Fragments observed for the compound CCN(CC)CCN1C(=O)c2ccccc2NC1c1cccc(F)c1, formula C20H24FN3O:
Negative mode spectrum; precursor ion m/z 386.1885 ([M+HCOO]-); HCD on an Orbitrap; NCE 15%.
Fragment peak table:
mz,intensity,formula
340.1830,59,C20H23FN3O-
262.1558,2,
145.0403,8,C8H5N2O-
61.9880,14,
44.9978,100,
